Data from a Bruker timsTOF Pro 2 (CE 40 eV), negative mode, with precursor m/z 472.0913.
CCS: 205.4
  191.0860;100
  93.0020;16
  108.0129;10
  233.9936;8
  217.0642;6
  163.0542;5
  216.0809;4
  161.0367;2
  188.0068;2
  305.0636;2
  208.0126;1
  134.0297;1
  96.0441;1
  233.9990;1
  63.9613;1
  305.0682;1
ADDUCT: [M+HCOO]-
FORMULA: C16H21ClF3N3O3S
PRECURSOR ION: C17H22ClF3N3O5S-
FRAGMENTS: 233.9936 C9H4ClF3NO-, 191.0860 C7H15N2O2S-, 163.0542 C5H11N2O2S-, 108.0129 C2H6NO2S-, 93.0020 C2H5O2S-
SMILES: CCS(=O)(=O)N1CCC(NC(=O)NCc2ccc(C(F)(F)F)cc2Cl)CC1
NAME: 1-{[2-chloro-4-(trifluoromethyl)phenyl]methyl}-3-[1-(ethanesulfonyl)piperidin-4-yl]urea
